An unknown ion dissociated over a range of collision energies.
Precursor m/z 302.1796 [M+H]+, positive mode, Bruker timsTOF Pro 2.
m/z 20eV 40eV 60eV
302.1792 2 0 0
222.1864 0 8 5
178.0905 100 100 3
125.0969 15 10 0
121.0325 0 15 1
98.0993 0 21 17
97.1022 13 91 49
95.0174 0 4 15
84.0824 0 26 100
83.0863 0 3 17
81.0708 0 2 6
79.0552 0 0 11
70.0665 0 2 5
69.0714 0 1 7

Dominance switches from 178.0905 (C7H16NO2S+) to 84.0824 (C5H10N+) across the collision energy range.
State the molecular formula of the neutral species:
C15H27NO3S
Inferred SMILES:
CC(CS(C)(=O)=O)N(C(=O)CC1CCCCC1)C1CC1
